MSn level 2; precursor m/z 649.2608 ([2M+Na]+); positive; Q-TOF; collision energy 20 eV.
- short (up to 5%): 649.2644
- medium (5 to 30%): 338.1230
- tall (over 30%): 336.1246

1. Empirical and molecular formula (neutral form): C15H23NO4S
